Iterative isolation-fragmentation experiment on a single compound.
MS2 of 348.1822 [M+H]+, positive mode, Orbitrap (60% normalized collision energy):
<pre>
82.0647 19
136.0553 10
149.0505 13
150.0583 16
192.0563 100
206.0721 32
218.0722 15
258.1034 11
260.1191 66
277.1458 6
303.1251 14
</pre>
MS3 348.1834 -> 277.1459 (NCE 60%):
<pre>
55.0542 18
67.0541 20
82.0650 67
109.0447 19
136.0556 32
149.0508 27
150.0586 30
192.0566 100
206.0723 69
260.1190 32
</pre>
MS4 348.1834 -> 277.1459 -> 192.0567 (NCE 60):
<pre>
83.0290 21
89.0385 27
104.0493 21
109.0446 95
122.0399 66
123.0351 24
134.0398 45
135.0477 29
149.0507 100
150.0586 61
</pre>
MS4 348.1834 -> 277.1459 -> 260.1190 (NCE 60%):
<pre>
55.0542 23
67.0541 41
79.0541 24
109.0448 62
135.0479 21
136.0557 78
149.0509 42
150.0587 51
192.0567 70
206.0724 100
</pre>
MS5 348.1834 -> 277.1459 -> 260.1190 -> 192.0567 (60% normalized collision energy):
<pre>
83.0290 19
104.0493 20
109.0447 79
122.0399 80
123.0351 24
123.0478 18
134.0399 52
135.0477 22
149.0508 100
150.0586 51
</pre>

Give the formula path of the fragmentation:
C17H23FN5O2+ -(C3H5NO)-> C14H18FN4O+ -(C5H11N)-> C9H7FN3O+
C17H23FN5O2+ -(C3H5NO)-> C14H18FN4O+ -(H3N)-> C14H15FN3O+ -(C5H8)-> C9H7FN3O+
Identify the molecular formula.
C17H22FN5O2
Write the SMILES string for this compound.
C1CC(Cc2n[nH]c(=O)n2-c2ccccc2F)CCN1C(=O)NCC
